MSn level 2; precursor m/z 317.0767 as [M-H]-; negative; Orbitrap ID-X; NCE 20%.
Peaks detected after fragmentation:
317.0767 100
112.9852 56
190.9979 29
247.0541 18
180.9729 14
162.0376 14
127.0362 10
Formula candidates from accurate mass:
C16H15FN2O2S (+0.5 ppm), C8H19FN4O4S2 (+2.5 ppm), C13H16F2N2O3S (-3.1 ppm), C11H15F5N2OS (+4.6 ppm); 34 CHNOPSFCl formulas within 5 ppm
Elemental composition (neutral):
C13H16F2N2O3S
Annotate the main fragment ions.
190.9979 C7H5F2O2S-, 127.0362 C7H5F2-
